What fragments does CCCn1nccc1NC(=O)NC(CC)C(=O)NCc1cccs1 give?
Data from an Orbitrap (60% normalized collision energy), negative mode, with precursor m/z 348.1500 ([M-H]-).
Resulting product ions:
41.9979 (36), 82.0403 (32), 82.9953 (100), 97.0034 (10), 111.0554 (7), 163.0863 (2), 194.0143 (5), 197.0740 (8)
